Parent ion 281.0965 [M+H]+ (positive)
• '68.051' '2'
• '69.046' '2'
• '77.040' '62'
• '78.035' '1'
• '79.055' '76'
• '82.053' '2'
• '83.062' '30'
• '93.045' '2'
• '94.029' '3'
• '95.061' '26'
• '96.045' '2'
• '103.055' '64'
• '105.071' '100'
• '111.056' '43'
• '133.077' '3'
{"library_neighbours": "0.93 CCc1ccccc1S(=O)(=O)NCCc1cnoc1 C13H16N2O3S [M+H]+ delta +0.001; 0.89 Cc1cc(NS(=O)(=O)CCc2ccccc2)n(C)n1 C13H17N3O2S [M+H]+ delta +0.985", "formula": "C13H16N2O3S", "diagnostic_ions": "77.040 = phenyl", "groups": "sulfonamide; benzene ring", "smiles": "CCc1cccc(S(=O)(=O)NCCc2cnoc2)c1", "instrument": "Bruker timsTOF Pro 2", "collision_energy": "40 eV", "ccs": "168.2"}
